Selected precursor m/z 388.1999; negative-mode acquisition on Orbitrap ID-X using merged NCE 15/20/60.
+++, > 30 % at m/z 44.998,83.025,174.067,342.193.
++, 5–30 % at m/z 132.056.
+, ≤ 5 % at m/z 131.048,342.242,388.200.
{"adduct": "[M+HCOO]-", "neutral_mass": "343.2008", "neutral_losses": "CH2O2 (formic acid from the adduct) to 342.193", "formula": "C18H25N5O2", "smiles": "Cc1nc(-c2cccc(NC(=O)NCCC3CCN(C)CC3)c2)no1"}
